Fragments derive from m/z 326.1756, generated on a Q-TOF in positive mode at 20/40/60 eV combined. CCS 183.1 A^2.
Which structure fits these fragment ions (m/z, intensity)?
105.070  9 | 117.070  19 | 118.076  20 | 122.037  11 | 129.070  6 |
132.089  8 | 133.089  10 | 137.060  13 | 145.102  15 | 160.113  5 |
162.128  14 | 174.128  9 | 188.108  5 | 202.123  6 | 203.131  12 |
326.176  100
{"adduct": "[M+H]+", "candidate_formulas": "C14H29Cl2N3O (-1.4 ppm), C20H23NO3 (+1.6 ppm), C18H25F2NS (+2.3 ppm), C17H27NO3S (-8.7 ppm), C13H28NO6P (+8.9 ppm); 30 CHNOPSFCl formulas within 10 ppm", "formula": "C20H23NO3", "precursor_ion": "C20H24NO3+", "smiles": "COc1ccccc1OCC(=O)N1CCC(c2cccc(C)c2)C1"}
